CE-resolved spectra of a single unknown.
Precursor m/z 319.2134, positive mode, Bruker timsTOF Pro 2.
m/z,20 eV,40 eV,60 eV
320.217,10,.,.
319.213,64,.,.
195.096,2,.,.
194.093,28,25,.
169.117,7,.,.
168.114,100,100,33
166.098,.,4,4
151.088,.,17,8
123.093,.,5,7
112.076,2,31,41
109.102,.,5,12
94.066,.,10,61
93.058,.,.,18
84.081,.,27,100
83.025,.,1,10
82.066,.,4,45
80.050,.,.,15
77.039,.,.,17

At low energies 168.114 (C8H14N3O+) dominates the spectrum; 84.081 (C5H10N+) does so at high energies.
Which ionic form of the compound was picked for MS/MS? [M+H]+
Main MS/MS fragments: 194.093 C9H12N3O2+; 168.114 C8H14N3O+; 151.088 C8H11N2O+; 112.076 C6H10NO+; 109.102 C8H13+; 94.066 C6H8N+; 93.058 C6H7N+; 84.081 C5H10N+
Q: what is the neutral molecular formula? C17H26N4O2
Structure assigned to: N-({bicyclo[2.2.1]heptan-1-yl}methyl)-4-(3-methyl-1,2,4-oxadiazol-5-yl)piperidine-1-carboxamide
Best-matching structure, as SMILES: Cc1noc(C2CCN(C(=O)NCC34CCC(CC3)C4)CC2)n1
